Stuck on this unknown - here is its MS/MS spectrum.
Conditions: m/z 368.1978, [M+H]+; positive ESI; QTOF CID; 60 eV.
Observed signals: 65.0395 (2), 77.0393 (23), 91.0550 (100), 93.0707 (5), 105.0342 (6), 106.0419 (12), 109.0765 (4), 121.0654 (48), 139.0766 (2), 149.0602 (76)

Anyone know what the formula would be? C21H25N3O3. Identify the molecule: 1-(3-methoxy-4-methylbenzoyl)-N-(5-methylpyridin-2-yl)piperidine-3-carboxamide. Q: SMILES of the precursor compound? COc1cc(C(=O)N2CCCC(C(=O)Nc3ccc(C)cn3)C2)ccc1C.
